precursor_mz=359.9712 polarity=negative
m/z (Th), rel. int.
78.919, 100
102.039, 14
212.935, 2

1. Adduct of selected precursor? [M-H]-
2. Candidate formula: C13H13BrFNO3S
3. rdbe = 7
4. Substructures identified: carboxylic acid; amide; thioether; benzene ring; aryl fluoride; aryl bromide
5. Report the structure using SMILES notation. O=C(Cc1ccc(F)c(Br)c1)NC1(C(=O)O)CCSC1
6. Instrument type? Bruker timsTOF Pro 2
7. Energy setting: 60 eV
8. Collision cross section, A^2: 175.6
